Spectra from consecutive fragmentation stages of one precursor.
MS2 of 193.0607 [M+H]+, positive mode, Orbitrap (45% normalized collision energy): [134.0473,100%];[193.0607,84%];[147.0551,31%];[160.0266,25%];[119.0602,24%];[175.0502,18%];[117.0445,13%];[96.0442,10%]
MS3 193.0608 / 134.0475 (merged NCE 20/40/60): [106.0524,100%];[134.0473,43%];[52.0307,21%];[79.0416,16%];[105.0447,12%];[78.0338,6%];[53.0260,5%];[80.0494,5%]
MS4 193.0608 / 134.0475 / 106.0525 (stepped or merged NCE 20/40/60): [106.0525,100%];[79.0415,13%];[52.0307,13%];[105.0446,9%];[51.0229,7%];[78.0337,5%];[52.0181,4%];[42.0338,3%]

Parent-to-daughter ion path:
C9H9N2O3+, minus C2H3O2 gives C7H6N2O+, minus CO gives C6H6N2+
FORMULA: C9H8N2O3
SMILES: O(C)c1ccn2ccnc2c1C(=O)O
NAME: 7-METHOXYIMIDAZO[1,2-A]PYRIDINE-8-CARBOXYLIC ACID
